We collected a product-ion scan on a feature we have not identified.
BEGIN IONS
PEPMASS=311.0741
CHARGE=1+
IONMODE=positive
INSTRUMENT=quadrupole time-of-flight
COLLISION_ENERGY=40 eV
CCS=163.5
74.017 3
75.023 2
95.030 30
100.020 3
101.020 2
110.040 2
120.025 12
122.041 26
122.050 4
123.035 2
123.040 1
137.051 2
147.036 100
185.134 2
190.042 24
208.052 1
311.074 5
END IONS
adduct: [M+H]+
fragments: 95.030 C6H4F+
formula: C16H8F2N4O
rdbe: 14
smiles: O=c1nc2c3ccc(F)cc3ncn2nc1-c1ccc(F)cc1
name: 9-fluoro-3-(4-fluorophenyl)-2H-[1,2,4]triazino[2,3-c]quinazolin-2-one
